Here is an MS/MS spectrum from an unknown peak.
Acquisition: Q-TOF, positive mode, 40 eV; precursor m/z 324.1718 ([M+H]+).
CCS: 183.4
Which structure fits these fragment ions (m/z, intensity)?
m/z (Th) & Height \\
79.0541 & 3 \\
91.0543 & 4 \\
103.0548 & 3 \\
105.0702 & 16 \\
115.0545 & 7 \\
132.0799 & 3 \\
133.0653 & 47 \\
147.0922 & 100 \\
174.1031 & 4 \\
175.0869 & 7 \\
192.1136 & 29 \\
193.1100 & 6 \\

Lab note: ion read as [M+H]+, so M = 324.1718 - 1.0073 = 323.1645 Da.
27 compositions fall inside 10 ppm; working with C19H21N3O2 (+3.5 ppm; RDBE 11).
What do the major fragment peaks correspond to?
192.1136 C10H14N3O+, loss of C9H8O
175.0869 C10H11N2O+, loss of C9H11NO
174.1031 C10H12N3+, loss of C9H10O2
147.0922 C9H11N2+, loss of C10H11NO2
133.0653 C9H9O+, loss of C10H13N3O
132.0799 C9H10N+, loss of C10H12N2O2
115.0545 C9H7+, loss of C10H15N3O2
105.0702 C8H9+, loss of C11H13N3O2
91.0543 C7H7+, loss of C12H15N3O2; benzyl/tropylium
Fragment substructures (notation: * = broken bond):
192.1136 *NC(=O)c1cc(N2CCCC2)ccn1
175.0869 *C(=O)c1cc(N2CCCC2)ccn1
147.0922 *c1cc(N2CCCC2)ccn1
133.0653 *C1c2ccccc2CC1O
What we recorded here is N-[(1R,2S)-2-hydroxy-2,3-dihydro-1H-inden-1-yl]-4-(pyrrolidin-1-yl)pyridine-2-carboxamide, with formula C19H21N3O2 and SMILES O=C(NC1c2ccccc2CC1O)c1cc(N2CCCC2)ccn1.
